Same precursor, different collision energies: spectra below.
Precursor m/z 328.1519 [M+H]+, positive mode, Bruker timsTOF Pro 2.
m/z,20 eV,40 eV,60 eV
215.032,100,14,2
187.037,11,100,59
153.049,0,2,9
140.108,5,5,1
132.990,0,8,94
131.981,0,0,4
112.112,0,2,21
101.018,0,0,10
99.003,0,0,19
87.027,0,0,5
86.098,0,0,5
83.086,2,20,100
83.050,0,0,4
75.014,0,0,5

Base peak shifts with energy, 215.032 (C8H11N2OS2+) first, then 83.086 (C6H11+) at the top of the ramp.
FRAGMENTS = 215.032 C8H11N2OS2+; 187.037 C7H11N2S2+; 132.990 C3H5N2S2+; 112.112 C7H14N+; 101.018 C3H5N2S+; 99.003 C3H3N2S+; 83.086 C6H11+
FORMULA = C15H25N3OS2
SMILES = Cc1nnc(SC(C(=O)N(C)C2CCCCC2)C(C)C)s1
